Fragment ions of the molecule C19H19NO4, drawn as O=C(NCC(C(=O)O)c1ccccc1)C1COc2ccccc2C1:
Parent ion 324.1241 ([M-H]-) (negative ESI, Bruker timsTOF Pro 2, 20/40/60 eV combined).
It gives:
high (above 30% of base peak): m/z 133.0658 [C9H9O-]	176.0719 [C10H10NO2-]
mid (5-30%): m/z 146.0608 [C9H8NO-]
low (below 5%): m/z 131.0495 [C9H7O-]	158.0619 [C10H8NO-]
CCS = 189.1
